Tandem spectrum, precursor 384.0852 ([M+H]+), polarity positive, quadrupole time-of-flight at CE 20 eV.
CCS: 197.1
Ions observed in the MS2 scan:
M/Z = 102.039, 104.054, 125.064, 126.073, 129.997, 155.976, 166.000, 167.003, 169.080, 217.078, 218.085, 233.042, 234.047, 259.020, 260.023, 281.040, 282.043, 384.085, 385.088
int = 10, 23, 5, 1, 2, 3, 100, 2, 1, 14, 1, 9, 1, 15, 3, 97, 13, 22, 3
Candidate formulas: C16H18FN3O3S2 (+1.5 ppm), C23H13NO5 (-3.8 ppm), C9H23FN3O6PS2 (+7.7 ppm), C13H19ClF5NO2S (+8.9 ppm), C21H18FNOS2 (-9.0 ppm); 161 CHNOPSFCl formulas within 10 ppm. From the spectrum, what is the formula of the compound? C16H18FN3O3S2. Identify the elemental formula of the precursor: C16H19FN3O3S2+. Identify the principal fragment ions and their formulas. 281.040 C12H10FN2O3S+, 217.078 C12H10FN2O+, 166.000 C4H8NO2S2+, 104.054 C4H10NS+, 102.039 C4H8NS+. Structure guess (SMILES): Cc1ccc(F)cc1NC(=O)c1cc(S(=O)(=O)N2CCSCC2)c[nH]1.
